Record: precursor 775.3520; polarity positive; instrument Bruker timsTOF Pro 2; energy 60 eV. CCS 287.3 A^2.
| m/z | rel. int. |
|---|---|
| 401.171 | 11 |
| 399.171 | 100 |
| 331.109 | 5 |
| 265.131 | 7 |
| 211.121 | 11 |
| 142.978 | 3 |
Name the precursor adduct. [2M+Na]+
Molecule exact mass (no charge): 376.1821
Q: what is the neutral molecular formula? C20H28N2O3S
Annotation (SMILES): C(=O)(CCS(=O)(=O)C1CCCC1)Nc1ccc2c(ccn2CC(C)C)c1
